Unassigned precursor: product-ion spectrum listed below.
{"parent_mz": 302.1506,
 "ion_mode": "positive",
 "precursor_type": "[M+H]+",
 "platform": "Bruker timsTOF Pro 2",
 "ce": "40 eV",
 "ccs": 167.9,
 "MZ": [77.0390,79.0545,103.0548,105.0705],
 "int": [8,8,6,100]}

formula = C16H19N3O3
groups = ester; amide; methoxy; benzene ring; pyrazole
smiles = COC(=O)CN(Cc1ccccc1C)C(=O)Cn1cccn1
